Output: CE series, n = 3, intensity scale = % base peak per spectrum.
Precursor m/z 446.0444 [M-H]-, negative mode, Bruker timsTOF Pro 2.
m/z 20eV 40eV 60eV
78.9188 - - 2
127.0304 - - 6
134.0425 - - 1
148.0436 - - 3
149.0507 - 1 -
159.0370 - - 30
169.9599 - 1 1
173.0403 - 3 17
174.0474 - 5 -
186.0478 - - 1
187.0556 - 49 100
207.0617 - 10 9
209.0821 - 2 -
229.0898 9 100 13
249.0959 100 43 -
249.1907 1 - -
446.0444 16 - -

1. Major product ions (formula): 249.0959 C12H11F2N4-; 229.0898 C12H10FN4-; 159.0370 C9H4FN2-
2. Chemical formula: C19H16BrF2N5O
3. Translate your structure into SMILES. c1(Cc2nnc3n2CCN(C(=O)Nc2ccc(Br)cc2)C3)cccc(F)c1F
